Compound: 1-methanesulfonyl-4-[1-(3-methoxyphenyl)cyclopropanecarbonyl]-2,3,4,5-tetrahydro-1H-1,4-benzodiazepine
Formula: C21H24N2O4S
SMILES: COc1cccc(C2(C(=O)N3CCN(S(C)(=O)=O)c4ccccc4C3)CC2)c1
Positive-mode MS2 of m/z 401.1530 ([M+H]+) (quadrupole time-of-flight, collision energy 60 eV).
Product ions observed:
+++, >30%: 91.055, 115.055, 147.082, 132.058, 117.071
++, 5-30%: 107.050, 131.050, 104.062
